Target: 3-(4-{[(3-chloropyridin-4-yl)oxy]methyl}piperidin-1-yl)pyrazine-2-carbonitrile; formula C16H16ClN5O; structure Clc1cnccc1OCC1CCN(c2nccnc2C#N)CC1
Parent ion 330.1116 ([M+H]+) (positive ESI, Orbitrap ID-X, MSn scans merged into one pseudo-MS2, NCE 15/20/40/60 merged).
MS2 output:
>30%: 201.1135 [C11H13N4+]
5-30%: 41.0386 [C3H5+],52.0181,69.0697 [C5H9+],133.0507 [C6H5N4+],147.0663 [C7H7N4+]
<5%: 79.0290 [C4H3N2+],81.0696 [C6H9+],94.0399 [C4H4N3+],97.0395,173.0821 [C9H9N4+],184.0868 [C11H10N3+]
